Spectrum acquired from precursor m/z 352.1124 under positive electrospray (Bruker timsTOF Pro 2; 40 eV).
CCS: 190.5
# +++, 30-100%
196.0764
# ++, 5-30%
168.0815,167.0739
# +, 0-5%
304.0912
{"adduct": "[M+H]+", "formula": "C19H17N3O2S", "smiles": "Cc1c(C(=O)Nc2nc3c(s2)COCC3)cccc1-c1ccccn1", "name": "2-methyl-N-{4H,6H,7H-pyrano[4,3-d][1,3]thiazol-2-yl}-3-(pyridin-2-yl)benzamide"}
